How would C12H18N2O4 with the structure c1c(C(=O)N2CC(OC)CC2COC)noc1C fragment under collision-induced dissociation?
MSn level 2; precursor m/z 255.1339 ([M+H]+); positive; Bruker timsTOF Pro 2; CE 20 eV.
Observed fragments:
#mass/charge;I(rel)
255.1351;9
223.1084;100
191.0826;19
181.0985;6
149.0718;2
110.0243;4
108.0449;4
97.0652;4
